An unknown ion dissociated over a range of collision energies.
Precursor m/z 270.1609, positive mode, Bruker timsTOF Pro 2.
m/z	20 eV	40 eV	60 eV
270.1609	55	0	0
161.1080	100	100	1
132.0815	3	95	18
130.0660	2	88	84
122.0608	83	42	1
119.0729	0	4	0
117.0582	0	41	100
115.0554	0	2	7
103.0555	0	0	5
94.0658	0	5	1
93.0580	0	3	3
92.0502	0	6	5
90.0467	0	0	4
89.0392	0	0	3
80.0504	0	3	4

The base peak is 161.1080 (C10H13N2+) when the collision energy is low and 117.0582 (C8H7N+) when it is high.
Q: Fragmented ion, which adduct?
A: [M+H]+
Q: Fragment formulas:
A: 161.1080 C10H13N2+; 132.0815 C9H10N+; 130.0660 C9H8N+; 122.0608 C7H8NO+; 117.0582 C8H7N+
Q: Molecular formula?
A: C16H19N3O
Q: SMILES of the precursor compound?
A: c1ccncc1C1CCCN1Cc1ncc(C2CC2)o1
